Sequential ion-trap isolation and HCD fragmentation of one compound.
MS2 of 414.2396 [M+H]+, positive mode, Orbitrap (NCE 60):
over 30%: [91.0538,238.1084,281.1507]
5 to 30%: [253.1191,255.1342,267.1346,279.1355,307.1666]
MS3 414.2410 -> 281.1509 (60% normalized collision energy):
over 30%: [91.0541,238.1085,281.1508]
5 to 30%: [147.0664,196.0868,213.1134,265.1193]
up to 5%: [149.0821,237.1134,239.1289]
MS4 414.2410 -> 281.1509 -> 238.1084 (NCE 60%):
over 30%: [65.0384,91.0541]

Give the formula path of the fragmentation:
C24H28N7+ -(C9H11N)-> C15H17N6+ -(C2H5N)-> C13H12N5+
1. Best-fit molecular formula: C24H27N7
2. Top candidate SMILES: Cc1ccc(Nc2nc(N3CCN(Cc4ccccc4)CC3)nc3c2cnn3C)cc1
